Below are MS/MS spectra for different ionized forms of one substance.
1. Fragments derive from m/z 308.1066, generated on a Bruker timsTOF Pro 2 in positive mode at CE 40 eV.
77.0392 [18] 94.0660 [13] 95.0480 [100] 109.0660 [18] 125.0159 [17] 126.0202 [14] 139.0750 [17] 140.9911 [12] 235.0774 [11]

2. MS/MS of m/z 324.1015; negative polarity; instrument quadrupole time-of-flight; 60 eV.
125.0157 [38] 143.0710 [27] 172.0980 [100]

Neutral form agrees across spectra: 325.1099 from 308.1066 as [M+H-H2O]+; 325.1088 from 324.1015 as [M-H]-.
{"formula": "C16H20ClNO4", "fragments": "from the [M-H]- precursor, 172.0980 C8H14NO3-, 143.0710 C7H11O3-, 125.0157 C7H6Cl-", "smiles": "O=C(Cc1ccccc1Cl)NCC(C(=O)O)C1CCOCC1"}
